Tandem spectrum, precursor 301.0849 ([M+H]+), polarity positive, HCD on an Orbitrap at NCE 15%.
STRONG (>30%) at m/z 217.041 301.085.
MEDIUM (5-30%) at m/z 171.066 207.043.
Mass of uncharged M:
300.0778
Candidate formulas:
C14H13N4O2P (0.0 ppm), C15H13ClN4O (-0.6 ppm), C7H17ClN6O3S (+1.6 ppm), C13H17FN2OS2 (+3.3 ppm), C18H11F3O (+4.7 ppm); 28 CHNOPSFCl formulas within 5 ppm
Assigned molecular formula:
C15H13ClN4O
Main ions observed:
217.041 C13H10ClO+; 207.043 C9H8ClN4+; 171.066 C9H7N4+
Groups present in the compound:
benzene ring, furan, aryl chloride
Structure, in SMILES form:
Clc1ccccc1C1CC(c2ccco2)n2ncnc2N1
Compound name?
5-(2-chlorophenyl)-7-(2-furyl)-4,5,6,7-tetrahydro[1,2,4]triazolo[1,5-a]pyrimidine
